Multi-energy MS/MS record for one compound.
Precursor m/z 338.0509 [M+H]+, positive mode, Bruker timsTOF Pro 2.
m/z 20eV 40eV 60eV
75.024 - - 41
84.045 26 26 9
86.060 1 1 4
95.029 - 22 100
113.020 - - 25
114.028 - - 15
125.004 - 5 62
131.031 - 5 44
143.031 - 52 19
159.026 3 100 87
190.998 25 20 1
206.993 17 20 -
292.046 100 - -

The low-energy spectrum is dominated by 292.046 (C11H12F2NO4S+), the high-energy spectrum by 95.029 (C6H4F+).
{"fragments": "292.046 C11H12F2NO4S+, 143.031 C7H5F2O+, 131.031 C6H5F2O+, 114.028 C6H4F2+, 113.020 C6H3F2+, 95.029 C6H4F+, 84.045 C4H6NO+", "formula": "C12H13F2NO6S", "smiles": "COc1cc(F)c(S(=O)(=O)N2CCOC(C(=O)O)C2)cc1F", "name": "4-(2,5-difluoro-4-methoxybenzenesulfonyl)morpholine-2-carboxylic acid"}
